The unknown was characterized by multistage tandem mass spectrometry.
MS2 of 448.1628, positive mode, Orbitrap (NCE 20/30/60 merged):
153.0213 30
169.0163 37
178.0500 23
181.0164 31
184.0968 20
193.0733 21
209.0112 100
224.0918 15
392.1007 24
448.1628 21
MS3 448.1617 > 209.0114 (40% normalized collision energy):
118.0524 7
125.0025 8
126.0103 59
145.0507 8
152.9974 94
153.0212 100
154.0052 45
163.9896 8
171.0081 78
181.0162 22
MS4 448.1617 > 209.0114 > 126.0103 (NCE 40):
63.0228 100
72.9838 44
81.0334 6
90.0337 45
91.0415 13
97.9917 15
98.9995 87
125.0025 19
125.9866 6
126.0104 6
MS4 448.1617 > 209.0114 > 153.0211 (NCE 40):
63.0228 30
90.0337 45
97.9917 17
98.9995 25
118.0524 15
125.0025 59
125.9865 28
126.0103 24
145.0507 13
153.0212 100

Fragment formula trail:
C22H27ClN3O5+ -(C13H21NO3)-> C9H6ClN2O2+ -(C2O2)-> C7H6ClN2+
Q: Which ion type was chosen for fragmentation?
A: [M+H]+
Q: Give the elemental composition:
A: C22H26ClN3O5
Q: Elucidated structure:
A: COc1cc(NC(=O)Cn2c3ccc(Cl)cc3c(=O)n2C(C)(C)C)cc(OC)c1OC
